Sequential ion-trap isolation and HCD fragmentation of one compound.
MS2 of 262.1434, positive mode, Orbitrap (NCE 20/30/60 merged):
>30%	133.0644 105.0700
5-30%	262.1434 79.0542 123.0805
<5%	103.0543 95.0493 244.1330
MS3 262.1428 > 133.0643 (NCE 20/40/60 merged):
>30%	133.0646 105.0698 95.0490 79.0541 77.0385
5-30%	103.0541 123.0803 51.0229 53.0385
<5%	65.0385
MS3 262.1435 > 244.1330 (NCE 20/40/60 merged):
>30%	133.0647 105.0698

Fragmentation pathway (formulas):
C15H20NO3+ -(C6H11NO2)-> C9H9O+
C15H20NO3+ -(H2O)-> C15H18NO2+
{"adduct": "[M+H]+", "formula": "C15H19NO3", "smiles": "c1(C(=O)N2CCCC(C(=O)O)C2)c(C)cccc1C"}
